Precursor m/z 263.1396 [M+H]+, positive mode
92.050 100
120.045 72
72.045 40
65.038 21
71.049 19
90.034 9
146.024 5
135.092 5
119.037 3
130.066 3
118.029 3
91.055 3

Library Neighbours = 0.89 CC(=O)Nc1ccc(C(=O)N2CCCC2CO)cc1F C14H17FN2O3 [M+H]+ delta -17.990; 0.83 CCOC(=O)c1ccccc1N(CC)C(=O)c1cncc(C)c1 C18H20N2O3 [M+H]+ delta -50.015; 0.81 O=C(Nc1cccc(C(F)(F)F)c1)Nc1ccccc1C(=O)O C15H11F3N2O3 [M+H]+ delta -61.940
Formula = C14H18N2O3
Precursor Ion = C14H19N2O3+
Fragments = 120.045 C7H6NO+, 92.050 C6H6N+, 72.045 C3H6NO+, 71.049 C4H7O+, 65.038 C5H5+
Smiles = CN(C)C(=O)c1ccc(NC(=O)C2CCCO2)cc1
Instrument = Bruker timsTOF Pro 2
Collision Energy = 60 eV
Ccs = 166.3
